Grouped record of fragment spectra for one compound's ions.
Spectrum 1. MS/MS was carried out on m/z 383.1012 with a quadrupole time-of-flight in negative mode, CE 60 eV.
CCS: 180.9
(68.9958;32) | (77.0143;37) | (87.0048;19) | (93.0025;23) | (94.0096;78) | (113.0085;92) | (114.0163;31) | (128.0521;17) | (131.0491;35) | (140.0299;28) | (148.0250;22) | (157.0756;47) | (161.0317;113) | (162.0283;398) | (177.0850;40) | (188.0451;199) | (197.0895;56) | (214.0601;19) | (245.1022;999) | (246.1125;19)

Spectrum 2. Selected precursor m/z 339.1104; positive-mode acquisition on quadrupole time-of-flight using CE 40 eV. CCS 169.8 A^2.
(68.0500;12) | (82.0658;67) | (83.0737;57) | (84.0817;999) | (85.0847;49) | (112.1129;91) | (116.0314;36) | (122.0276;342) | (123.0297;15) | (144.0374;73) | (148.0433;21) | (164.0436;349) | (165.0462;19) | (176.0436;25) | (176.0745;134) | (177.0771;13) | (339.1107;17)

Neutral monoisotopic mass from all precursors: 338.1030 from 383.1012 as [M+HCOO]-, 338.1031 from 339.1104 as [M+H]+.
Formula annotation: C12H17F3N4O2S
Give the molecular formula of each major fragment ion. from the [M+H]+ precursor, 176.0745 C7H14NO2S+; 164.0436 C5H5F3N3+; 122.0276 C3H8NO2S+; 84.0817 C5H10N+; 82.0658 C5H8N+
2D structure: CCS(=O)(=O)N1CCC(Nc2ccc(C(F)(F)F)nn2)CC1
